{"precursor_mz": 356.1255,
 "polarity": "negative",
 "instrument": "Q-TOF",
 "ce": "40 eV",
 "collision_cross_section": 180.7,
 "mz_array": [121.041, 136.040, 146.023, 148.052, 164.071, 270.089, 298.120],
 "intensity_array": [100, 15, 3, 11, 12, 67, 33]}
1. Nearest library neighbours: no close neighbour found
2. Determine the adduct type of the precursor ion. [M-H]-
3. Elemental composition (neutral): C18H19N3O5
4. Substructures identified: carboxylic acid, amide, benzene ring, pyrimidine
5. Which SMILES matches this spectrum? CCOc1ncnc2c1CN(C(=O)c1cccc(OCC(=O)O)c1)CC2
6. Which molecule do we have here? 2-(3-{4-ethoxy-5H,6H,7H,8H-pyrido[4,3-d]pyrimidine-6-carbonyl}phenoxy)acetic acid
